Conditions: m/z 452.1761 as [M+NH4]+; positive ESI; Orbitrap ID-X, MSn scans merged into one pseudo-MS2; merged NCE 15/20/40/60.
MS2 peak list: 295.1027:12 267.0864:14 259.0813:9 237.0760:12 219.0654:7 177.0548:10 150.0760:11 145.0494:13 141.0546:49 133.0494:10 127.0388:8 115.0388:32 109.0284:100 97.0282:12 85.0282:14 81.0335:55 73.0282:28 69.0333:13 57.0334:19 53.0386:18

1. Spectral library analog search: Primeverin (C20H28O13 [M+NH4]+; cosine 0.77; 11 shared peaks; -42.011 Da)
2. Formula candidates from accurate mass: C20H23FN4O4S (-0.3 ppm), C18H26O12 (-0.3 ppm), C20H21ClF2N6O (-2.5 ppm), C17H29F3O5S2 (+3.3 ppm), C19H28ClFN2O4S (-4.5 ppm); 113 CHNOPSFCl formulas within 5 ppm
3. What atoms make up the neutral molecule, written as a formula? C18H26O12
4. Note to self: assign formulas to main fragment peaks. 141.0546 C7H9O3+, 115.0388 C5H7O3+, 109.0284 C6H5O2+, 85.0282 C4H5O2+, 81.0335 C5H5O+, 73.0282 C3H5O2+, 57.0334 C3H5O+, 53.0386 C4H5+
5. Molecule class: Organic oxygen compounds > Organooxygen compounds > Carbohydrates and carbohydrate conjugates
6. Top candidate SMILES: C(OC1OCC(O)C(O)C1O)C1OC(Oc2ccc(O)c(OC)c2)C(O)C(O)C1O
7. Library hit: 2-(4-Hydroxy-3-methoxyphenoxy)-6-[(3,4,5-trihydroxyoxan-2-yl)oxymethyl]oxane-3,4,5-triol
8. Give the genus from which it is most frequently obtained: Atractylodes
